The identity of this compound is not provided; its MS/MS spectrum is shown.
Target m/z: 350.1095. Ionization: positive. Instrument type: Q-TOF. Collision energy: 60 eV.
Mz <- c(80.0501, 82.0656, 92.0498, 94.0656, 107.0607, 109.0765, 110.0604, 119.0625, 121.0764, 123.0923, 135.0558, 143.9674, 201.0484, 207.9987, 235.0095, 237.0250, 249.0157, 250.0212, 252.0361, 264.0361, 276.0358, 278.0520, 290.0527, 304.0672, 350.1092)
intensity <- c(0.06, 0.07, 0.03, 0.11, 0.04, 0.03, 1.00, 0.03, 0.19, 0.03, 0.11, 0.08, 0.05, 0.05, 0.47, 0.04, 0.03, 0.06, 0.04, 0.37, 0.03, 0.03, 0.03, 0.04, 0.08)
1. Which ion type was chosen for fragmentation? [M+H]+
2. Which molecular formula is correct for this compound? C17H20ClN3OS
3. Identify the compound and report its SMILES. CC1CN(c2nc(-c3ccc(Cl)s3)nc3c2CCC3)CCC1O
